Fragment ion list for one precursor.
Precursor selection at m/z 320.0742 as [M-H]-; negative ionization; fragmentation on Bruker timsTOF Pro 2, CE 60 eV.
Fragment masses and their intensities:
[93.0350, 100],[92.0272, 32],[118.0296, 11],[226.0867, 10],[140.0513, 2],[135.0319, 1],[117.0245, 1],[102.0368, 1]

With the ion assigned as [M-H]-, the free molecule has mass 320.0742 + 1.0073 = 321.0815.
Mass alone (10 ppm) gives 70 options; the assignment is C16H13F2NO4, error +0.7 ppm, RDBE 10.
Fragment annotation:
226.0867 C14H12NO2-, loss of C2F2O2
118.0296 C7H4NO-, loss of C9H8F2O3
93.0350 C6H5O-, loss of C10H7F2NO3
92.0272 C6H4O-, loss of C10H8F2NO3
Bond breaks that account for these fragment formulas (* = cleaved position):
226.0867 *Oc1cccc(C(=O)NCc2cccc(*)c2)c1
118.0296 *NC(=O)c1cccc(*)c1
93.0350 *Oc1cccc(*)c1
92.0272 *Oc1cccc(*)c1
Annotation: O=C(O)c1cccc(CNC(=O)c2cccc(OC(F)F)c2)c1, C16H13F2NO4
